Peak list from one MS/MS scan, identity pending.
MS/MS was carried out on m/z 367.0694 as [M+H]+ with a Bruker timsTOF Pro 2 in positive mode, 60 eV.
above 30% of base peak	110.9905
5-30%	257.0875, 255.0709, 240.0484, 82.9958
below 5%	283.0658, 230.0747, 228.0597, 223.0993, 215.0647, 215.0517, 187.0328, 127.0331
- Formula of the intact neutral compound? C18H14N4OS2
- Report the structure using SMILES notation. Cn1ccnc1-c1sc(NC(=O)c2cccs2)nc1-c1ccccc1
